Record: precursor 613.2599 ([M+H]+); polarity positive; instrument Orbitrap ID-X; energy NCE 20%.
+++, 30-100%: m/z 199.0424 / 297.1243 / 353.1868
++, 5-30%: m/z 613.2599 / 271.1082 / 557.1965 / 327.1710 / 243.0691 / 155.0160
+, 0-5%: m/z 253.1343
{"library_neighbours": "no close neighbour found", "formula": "C32H40N2O8S", "fragments": "353.1868 C21H25N2O3+; 297.1243 C17H17N2O3+; 199.0424 C9H11O3S+", "smiles": "Cc1ccc(S(=O)(=O)OCCOCCOCCOc2ccc(C=Cc3ccc(N(C)C(=O)OC(C)(C)C)cc3)cn2)cc1"}
